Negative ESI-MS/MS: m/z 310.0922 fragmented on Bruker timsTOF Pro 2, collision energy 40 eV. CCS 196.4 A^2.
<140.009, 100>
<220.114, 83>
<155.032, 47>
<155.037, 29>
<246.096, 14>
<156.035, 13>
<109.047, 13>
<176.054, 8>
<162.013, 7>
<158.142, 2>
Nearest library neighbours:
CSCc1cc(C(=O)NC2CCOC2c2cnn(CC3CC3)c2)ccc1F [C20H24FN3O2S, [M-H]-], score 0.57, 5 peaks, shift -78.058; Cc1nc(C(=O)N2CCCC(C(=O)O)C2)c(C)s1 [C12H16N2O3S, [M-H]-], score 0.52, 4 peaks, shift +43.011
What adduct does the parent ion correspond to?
[M-H]-
Proposed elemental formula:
C15H18FNO3S
Give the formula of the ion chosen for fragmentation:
C15H17FNO3S-
Q: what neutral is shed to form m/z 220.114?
C2H2O2S
Which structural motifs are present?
carboxylic acid, amide, thioether, benzene ring, piperidine, aryl fluoride
Any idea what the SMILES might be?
CSCc1cc(C(=O)N2CCC(C(=O)O)CC2)ccc1F
What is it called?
1-{4-fluoro-3-[(methylsulfanyl)methyl]benzoyl}piperidine-4-carboxylic acid
